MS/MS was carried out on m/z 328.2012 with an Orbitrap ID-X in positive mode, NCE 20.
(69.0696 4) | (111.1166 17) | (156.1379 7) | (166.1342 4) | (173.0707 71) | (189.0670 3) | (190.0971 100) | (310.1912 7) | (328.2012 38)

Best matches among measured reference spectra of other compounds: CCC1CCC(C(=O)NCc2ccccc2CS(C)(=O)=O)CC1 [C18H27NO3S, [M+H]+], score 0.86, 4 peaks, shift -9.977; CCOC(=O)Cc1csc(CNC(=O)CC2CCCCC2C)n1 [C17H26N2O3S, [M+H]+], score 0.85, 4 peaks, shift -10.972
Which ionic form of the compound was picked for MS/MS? [M+H]+
Formula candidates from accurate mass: C14H26ClN7 (+0.3 ppm), C16H29ClF3N (-0.4 ppm), C19H25N3O2 (-2.3 ppm), C12H30FN5S2 (+3.8 ppm), C13H30ClN3O4 (+4.4 ppm); 13 CHNOPSFCl formulas within 5 ppm
Composition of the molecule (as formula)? C19H25N3O2
Best-matching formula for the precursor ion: C19H26N3O2+
Fragment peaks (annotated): 310.1912 C19H24N3O+, 190.0971 C10H12N3O+, 173.0707 C10H9N2O+, 166.1342 C9H16N3+, 156.1379 C9H18NO+, 111.1166 C8H15+, 69.0696 C5H9+
Structure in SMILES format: CC1(C)CCC(C(=O)NCCc2nnc(-c3ccccc3)o2)CC1
